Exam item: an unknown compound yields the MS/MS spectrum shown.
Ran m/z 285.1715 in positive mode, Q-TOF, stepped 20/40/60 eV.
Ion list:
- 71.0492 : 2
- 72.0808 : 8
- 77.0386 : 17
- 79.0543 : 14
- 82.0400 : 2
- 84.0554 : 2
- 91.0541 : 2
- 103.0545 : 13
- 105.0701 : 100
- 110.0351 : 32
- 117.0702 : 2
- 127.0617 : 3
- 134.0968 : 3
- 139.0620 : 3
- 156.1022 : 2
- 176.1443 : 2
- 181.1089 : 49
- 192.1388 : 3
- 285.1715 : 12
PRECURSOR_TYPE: [M+H]+. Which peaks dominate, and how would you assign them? 181.1089 C8H13N4O+; 110.0351 C4H4N3O+; 105.0701 C8H9+; 79.0543 C6H7+; 77.0386 C6H5+. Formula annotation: C16H20N4O. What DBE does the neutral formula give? 9. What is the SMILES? CC(c1ccccc1)N(CC1CC1)C(=O)Nc1cn[nH]c1. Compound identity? 1-(cyclopropylmethyl)-1-(1-phenylethyl)-3-(1H-pyrazol-4-yl)urea.
